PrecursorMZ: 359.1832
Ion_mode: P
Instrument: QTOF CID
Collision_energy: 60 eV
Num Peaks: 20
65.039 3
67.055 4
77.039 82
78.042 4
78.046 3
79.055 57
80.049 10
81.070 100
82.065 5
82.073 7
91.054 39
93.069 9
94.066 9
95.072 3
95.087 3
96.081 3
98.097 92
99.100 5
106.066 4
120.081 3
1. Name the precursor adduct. [M+H]+
2. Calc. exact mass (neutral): 358.1753
3. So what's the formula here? C17H22N6O3
4. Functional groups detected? carboxylic acid; amide; alkyne
5. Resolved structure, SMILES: C#CCCC1(CCC(=O)NC2CCCCC2n2cc(C(=O)O)nn2)N=N1
